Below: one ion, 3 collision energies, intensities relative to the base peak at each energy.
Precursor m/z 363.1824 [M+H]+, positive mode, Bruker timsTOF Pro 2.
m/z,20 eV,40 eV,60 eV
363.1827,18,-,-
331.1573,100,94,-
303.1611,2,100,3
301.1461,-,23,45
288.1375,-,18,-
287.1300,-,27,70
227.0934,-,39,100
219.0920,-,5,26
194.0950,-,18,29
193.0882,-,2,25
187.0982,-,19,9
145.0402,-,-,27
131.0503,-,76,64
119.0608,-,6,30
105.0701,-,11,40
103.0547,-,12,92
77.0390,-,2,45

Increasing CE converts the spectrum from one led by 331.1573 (C20H19N4O+) to one led by 227.0934 (C12H11N4O+).
Q: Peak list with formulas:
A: 331.1573 C20H19N4O+; 303.1611 C19H19N4+; 301.1461 C19H17N4+; 287.1300 C18H15N4+; 227.0934 C12H11N4O+; 193.0882 C14H11N+; 187.0982 C10H11N4+; 131.0503 C9H7O+
Q: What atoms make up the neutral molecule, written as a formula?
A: C21H22N4O2
Q: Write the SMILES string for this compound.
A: COCc1cccc(CC(=O)Nc2cccc(-c3nc(C4CC4)n[nH]3)c2)c1
